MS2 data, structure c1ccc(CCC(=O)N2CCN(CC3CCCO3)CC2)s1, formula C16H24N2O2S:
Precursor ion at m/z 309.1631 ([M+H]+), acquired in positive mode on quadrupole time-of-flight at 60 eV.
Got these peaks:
- small [≤ 5 %]: 67.0542 [C5H7+] / 70.0654 [C4H8N+] / 84.0682 [C4H8N2+] / 99.0923 [C5H11N2+] / 111.0270 [C6H7S+] / 128.1076 [C7H14NO+] / 171.1490 [C9H19N2O+]
- medium [5–30 %]: 85.0649 [C5H9O+] / 87.0918 [C4H11N2+]
- large [> 30 %]: 97.0112 [C5H5S+]
